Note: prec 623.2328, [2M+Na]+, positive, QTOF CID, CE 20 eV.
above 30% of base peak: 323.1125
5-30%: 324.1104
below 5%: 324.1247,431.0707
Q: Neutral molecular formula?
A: C15H16N4O3
Q: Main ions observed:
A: 323.1125 C15H16N4NaO3+
